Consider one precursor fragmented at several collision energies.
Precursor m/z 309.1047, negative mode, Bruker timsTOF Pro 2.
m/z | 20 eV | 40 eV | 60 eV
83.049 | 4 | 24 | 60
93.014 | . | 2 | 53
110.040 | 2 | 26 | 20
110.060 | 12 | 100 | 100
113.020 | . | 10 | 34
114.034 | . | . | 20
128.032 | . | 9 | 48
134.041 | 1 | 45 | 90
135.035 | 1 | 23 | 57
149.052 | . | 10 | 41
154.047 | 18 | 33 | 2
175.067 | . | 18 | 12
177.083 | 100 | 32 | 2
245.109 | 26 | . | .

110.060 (C6H8NO-) becomes the base peak at high energy, while 177.083 (C10H10FN2-) holds that role at low energy.
What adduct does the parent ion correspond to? [M-H]-. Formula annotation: C15H16F2N2O3. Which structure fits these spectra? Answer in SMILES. O=C(O)C1(C(=O)N2CCN(c3cc(F)ccc3F)CC2)CC1. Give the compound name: 1-[4-(2,5-difluorophenyl)piperazine-1-carbonyl]cyclopropane-1-carboxylic acid.
